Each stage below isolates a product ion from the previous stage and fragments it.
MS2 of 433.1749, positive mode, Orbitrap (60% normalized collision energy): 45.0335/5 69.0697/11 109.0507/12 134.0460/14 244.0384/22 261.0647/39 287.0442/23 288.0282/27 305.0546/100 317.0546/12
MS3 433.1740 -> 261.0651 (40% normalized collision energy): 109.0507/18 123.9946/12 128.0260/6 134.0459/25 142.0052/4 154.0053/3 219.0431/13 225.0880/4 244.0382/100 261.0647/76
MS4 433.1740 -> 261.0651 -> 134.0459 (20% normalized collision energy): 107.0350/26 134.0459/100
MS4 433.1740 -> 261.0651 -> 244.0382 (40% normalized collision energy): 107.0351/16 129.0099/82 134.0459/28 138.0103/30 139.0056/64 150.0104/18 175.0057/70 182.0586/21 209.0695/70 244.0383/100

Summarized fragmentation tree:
C20H26ClN6O3+ -(C9H16O3)-> C11H10ClN6+ -(H3N)-> C11H7ClN5+
ADDUCT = [M+H]+
FORMULA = C20H25ClN6O3
CLASS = Organoheterocyclic compounds > Imidazopyrimidines > Purines and purine derivatives
SMILES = CC(C)C(CO)Nc1nc(Nc2ccc(C(=O)O)c(Cl)c2)c2ncn(C(C)C)c2n1
NAME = Purvalanol B
